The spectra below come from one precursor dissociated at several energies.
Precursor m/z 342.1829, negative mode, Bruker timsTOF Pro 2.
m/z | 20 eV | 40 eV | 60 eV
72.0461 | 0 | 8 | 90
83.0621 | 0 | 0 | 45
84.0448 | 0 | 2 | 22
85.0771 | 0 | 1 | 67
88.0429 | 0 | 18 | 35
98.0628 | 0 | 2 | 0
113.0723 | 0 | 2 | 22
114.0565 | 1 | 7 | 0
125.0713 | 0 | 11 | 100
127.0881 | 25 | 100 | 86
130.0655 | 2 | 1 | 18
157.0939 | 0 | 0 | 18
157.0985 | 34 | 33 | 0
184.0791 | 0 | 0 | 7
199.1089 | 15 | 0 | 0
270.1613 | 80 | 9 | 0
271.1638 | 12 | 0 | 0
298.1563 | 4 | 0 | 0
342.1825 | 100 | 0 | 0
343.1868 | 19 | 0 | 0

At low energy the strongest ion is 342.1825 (C19H24N3O3-), but at high energy 125.0713 (C6H9N2O-) outgrows it.
{"adduct": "[M-H]-", "fragments": "270.1613 C16H20N3O-, 199.1089 C9H15N2O3-, 157.0985 C7H13N2O2-, 130.0655 C9H8N-, 127.0881 C6H11N2O-, 125.0713 C6H9N2O-, 113.0723 C5H9N2O-, 85.0771 C4H9N2-", "formula": "C19H25N3O3", "smiles": "Cc1ccc2[nH]cc(CCC(=O)N3CCN(C(=O)C(C)O)CC3)c2c1"}
